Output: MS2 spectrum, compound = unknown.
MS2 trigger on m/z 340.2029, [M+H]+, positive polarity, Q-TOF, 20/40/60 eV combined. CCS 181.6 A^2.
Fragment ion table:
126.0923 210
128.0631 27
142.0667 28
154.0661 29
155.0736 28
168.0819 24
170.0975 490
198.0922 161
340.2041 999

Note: [M+H]+ assumed; M = 340.2029 - 1.0073 = 339.1956 Da.
29 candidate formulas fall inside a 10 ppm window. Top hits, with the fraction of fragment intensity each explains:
C11H27FN7O2P +2.5 ppm, 94%
C20H25N3O2 +2.8 ppm, 100%
C10H23F2N9O2 +4.0 ppm, 97%
C20H25N3O2 explains the most fragment signal, so it is taken as the formula (+2.8 ppm, 10 rings plus double bonds).
The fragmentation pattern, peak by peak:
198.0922 C13H12NO+, loss of C7H14N2O
170.0975 C12H12N+, loss of C8H14N2O2
126.0923 C7H12NO+, loss of C13H14N2O
Annotated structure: 2-(2,4-dimethylquinolin-3-yl)-N-[1-(2-oxopyrrolidin-1-yl)propan-2-yl]acetamide (C20H25N3O2), Cc1nc2ccccc2c(C)c1CC(=O)NC(C)CN1CCCC1=O
